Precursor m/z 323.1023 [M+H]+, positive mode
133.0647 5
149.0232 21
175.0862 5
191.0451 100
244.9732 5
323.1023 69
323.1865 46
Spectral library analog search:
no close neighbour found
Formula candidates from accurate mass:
C15H18ClF3O2 (+0.9 ppm), C18H14N2O4 (-1.0 ppm), C18H17ClF2O (+4.4 ppm); 34 CHNOPSFCl formulas within 5 ppm
Predicted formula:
C18H14N2O4
Neutral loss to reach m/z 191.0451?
C9H8O
Which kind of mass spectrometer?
Orbitrap ID-X
Energy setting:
20% (normalized)
